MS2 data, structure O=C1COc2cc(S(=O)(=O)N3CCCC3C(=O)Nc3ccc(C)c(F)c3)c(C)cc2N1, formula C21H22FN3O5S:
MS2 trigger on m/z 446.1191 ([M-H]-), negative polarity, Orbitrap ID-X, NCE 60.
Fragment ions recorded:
- intense, above 30% of base peak: 161.0485; 162.0562; 177.0434
- moderate, 5-30%: 120.0456; 226.0186; 134.0612; 221.1102; 124.0569
